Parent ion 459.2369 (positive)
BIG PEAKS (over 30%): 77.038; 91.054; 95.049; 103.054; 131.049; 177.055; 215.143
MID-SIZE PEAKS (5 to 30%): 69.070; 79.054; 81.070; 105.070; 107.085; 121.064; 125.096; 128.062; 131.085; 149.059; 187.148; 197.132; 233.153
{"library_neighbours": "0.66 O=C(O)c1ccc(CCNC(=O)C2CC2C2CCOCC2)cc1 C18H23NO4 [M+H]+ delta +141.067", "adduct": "[M+H]+", "formula": "C26H34O7", "class": "Fatty Acyls / Fatty acids and conjugates", "groups": "carboxylic acid, ester, methoxy, epoxide, prenyl", "smiles": "COC1C(OC(=O)C=CC=CC=CC=CC(=O)O)CCC2(CO2)C1C1(C)OC1CC=C(C)C", "name": "fumagillin", "instrument": "Orbitrap ID-X, MSn scans merged into one pseudo-MS2", "collision_energy": "merged NCE 15/20/40/60"}
